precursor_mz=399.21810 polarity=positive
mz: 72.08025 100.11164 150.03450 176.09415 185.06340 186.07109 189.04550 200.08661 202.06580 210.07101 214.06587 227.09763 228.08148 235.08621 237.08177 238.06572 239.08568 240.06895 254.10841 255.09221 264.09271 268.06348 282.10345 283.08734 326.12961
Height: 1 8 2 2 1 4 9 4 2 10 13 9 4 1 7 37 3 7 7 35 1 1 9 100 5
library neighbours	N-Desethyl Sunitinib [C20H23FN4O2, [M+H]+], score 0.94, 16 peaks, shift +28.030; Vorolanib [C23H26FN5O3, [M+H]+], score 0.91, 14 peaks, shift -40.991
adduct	[M+H]+
formula	C22H27FN4O2
precursor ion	C22H28FN4O2+
class	Indoles and derivatives / Indolines
name	Sunitinib
smiles	CCN(CC)CCNC(=O)c1c(C)[nH]c(C=C2C(=O)Nc3ccc(F)cc32)c1C
instrument	Orbitrap ID-X
collision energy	NCE 60
